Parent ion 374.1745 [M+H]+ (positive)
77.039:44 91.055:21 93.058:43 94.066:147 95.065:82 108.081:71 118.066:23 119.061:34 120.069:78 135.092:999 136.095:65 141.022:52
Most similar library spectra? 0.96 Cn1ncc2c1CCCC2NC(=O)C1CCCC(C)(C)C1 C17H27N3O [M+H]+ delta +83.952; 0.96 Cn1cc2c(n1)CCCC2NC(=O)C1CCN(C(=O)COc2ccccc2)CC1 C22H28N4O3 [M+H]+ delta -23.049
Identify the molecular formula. C19H24ClN5O
Label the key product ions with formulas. 135.092 C8H11N2+, 120.069 C7H8N2+, 94.066 C6H8N+
Structure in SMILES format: Cn1cc2c(n1)CCCC2NC(=O)C1CCN(c2ccc(Cl)cn2)CC1
Which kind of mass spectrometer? Bruker timsTOF Pro 2
CE: 60 eV
Collision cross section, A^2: 196.2
